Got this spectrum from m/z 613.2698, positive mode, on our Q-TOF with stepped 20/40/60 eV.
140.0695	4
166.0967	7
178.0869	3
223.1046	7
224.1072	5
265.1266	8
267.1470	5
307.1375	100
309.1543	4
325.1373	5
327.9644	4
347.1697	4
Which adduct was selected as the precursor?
[2M+H]+
Anyone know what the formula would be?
C12H17F3N4O2
For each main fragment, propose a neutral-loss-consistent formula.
307.1375 C12H18F3N4O2+; 265.1266 C10H16F3N4O+; 166.0967 C8H12N3O+
Propose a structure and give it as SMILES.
Cc1nc(C(=O)N2CC(C)N(CC(F)(F)F)C(C)C2)no1
